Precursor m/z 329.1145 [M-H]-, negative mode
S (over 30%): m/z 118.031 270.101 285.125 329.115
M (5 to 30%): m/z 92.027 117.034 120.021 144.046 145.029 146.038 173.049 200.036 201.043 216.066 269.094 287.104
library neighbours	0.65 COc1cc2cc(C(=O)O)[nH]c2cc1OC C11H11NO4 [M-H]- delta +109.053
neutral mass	330.1216
formula	C17H18N2O5
fragments	287.104 C15H15N2O4-, 285.125 C16H17N2O3-, 270.101 C15H14N2O3-, 216.066 C12H10NO3-, 201.043 C11H7NO3-, 173.049 C10H7NO2-, 144.046 C9H6NO-, 92.027 C6H4O-
neutral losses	CO2 (carbon dioxide) to 285.125
name	1-[2-(4-methoxyphenyl)-5-methyl-1,3-oxazole-4-carbonyl]pyrrolidine-2-carboxylic acid
smiles	COc1ccc(-c2nc(C(=O)N3CCCC3C(=O)O)c(C)o2)cc1
instrument	Bruker timsTOF Pro 2
collision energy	stepped 20/40/60 eV
ccs	187.0
